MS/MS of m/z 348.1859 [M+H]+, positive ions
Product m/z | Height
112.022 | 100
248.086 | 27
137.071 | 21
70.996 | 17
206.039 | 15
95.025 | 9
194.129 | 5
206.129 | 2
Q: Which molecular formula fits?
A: C17H25N5OS
Q: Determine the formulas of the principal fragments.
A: 194.129 C10H16N3O+; 137.071 C7H9N2O+; 112.022 C5H6NS+; 95.025 C4H3N2O+
Q: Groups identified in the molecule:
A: amide, tertiary amine, pyrazole, thiazole
Q: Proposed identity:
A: 1-[(2-methyl-1,3-thiazol-4-yl)methyl]-4-(1-propyl-1H-pyrazole-5-carbonyl)-1,4-diazepane
Q: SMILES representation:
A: CCCn1nccc1C(=O)N1CCCN(Cc2csc(C)n2)CC1
Q: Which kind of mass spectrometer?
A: Bruker timsTOF Pro 2
Q: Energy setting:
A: 40 eV
Q: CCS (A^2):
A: 179.4
